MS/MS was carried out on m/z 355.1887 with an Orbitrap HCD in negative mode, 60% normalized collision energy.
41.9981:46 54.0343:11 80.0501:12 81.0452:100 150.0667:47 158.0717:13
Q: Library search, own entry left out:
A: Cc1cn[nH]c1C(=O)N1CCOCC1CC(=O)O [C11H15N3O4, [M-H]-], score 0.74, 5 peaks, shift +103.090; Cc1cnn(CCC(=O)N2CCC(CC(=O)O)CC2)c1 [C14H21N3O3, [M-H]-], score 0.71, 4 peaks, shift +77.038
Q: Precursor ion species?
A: [M-H]-
Q: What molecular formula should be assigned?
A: C18H24N6O2
Q: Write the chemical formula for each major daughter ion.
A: 150.0667 C7H8N3O-; 81.0452 C4H5N2-; 41.9981 CNO-
Q: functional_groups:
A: amide; piperazine; pyrazole
Q: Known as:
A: (4aR,8aR)-1,4-bis(4-methyl-1H-pyrazole-3-carbonyl)-decahydroquinoxaline
Q: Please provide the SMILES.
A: Cc1cn[nH]c1C(=O)N1CCN(C(=O)c2[nH]ncc2C)C2CCCCC21
